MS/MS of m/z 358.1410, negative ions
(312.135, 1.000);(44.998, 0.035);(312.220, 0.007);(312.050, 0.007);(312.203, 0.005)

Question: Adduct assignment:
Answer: [M+HCOO]-
Question: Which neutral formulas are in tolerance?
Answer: C8H21FN7O3P (+0.1 ppm), C17H19N3O3 (+0.5 ppm), C9H23N5O5S (+2.6 ppm), C11H25Cl2N5O (-2.6 ppm), C12H20ClN7O (+3.2 ppm); 18 CHNOPSFCl formulas within 5 ppm
Question: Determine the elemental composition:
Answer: C17H19N3O3
Question: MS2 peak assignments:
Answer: 312.135 C17H18N3O3-
Question: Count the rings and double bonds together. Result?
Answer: 10
Question: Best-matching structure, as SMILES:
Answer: COc1cccc(C(=O)NCCCNC(=O)c2ccncc2)c1
Question: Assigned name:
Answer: N-{3-[(3-methoxybenzoyl)amino]propyl}isonicotinamide
Question: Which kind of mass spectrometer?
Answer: Orbitrap ID-X
Question: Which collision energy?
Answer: NCE 20%
